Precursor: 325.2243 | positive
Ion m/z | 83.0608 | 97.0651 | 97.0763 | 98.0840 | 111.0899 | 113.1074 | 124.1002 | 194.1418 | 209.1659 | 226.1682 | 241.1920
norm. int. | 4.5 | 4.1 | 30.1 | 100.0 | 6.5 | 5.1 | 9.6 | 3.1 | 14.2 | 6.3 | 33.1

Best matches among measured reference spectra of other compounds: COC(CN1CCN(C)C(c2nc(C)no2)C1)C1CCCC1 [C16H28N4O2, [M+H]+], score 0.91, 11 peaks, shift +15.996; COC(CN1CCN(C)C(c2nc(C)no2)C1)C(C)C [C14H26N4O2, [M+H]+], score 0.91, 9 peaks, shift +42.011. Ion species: [M+H]+. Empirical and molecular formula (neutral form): C16H28N4O3. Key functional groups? methoxy; tertiary amine; piperazine. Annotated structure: COC(CN1CCN(C)C(c2nc(C)no2)C1)C1CCOCC1. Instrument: Bruker timsTOF Pro 2. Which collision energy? 40 eV. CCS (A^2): 177.6.
